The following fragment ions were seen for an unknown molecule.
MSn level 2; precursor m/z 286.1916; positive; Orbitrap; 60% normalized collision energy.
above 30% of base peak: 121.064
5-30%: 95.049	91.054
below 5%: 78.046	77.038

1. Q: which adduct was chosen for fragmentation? [M+H]+
2. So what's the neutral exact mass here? 285.1841
3. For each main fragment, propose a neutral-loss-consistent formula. 121.064 C8H9O+; 95.049 C6H7O+; 91.054 C7H7+
4. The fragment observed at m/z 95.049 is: C6H7O+
5. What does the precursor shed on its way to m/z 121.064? C9H15N3
6. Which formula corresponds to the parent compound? C17H23N3O
7. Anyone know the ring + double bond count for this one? 8
8. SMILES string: COc1ccc(CN(CCN(C)C)c2ccccn2)cc1
9. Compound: Mepyramine
